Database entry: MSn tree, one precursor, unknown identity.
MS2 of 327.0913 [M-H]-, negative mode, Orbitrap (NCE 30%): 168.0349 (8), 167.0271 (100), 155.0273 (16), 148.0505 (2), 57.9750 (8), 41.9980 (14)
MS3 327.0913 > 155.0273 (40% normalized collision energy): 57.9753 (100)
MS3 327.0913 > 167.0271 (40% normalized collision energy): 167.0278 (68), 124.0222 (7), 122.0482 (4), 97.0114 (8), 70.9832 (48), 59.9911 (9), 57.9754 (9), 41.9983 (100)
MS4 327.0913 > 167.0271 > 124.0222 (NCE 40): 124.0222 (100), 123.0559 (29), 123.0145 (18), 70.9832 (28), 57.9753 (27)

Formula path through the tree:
C16H15N4O2S- -(C10H8N2O)-> C6H7N2OS-
Chemical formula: C16H16N4O2S. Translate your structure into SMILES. c1(-c2noc(CSc3nc(=O)c(C)c(C)[nH]3)n2)ccc(C)cc1.
